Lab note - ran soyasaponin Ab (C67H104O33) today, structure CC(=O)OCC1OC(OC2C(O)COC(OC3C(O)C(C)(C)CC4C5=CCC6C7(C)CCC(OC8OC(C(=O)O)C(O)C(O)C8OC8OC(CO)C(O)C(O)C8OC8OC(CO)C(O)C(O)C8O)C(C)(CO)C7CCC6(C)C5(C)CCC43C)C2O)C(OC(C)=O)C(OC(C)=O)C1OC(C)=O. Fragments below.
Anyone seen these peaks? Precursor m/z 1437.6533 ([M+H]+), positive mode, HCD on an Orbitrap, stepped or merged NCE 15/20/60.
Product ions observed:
81.0337=17%; 109.0283=60% = C6H5O2+; 127.0390=25% = C6H7O3+; 169.0491=46% = C8H9O4+; 271.0814=41% = C12H15O7+; 331.1024=100% = C14H19O9+; 439.3578=15%; 457.3675=17%
